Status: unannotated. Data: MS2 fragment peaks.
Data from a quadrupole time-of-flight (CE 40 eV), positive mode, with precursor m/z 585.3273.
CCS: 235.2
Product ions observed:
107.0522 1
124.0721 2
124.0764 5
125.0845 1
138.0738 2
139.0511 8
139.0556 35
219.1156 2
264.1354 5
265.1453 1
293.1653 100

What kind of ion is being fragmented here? [2M+H]+
Which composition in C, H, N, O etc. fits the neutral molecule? C16H21FN2O2
Structure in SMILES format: COc1ccc(CN(C)C(=O)C2CC3CNCC32)cc1F
